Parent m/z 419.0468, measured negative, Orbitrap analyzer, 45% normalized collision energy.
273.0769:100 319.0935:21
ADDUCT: [M-H]-
NEUTRAL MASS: 420.0545
FORMULA: C22H14Cl2N4O
NAME: MD2-TLR4-IN-1
SMILES: O=C(Nc1ccc2[nH]nc(-c3ccc4[nH]ccc4c3)c2c1)c1c(Cl)cccc1Cl
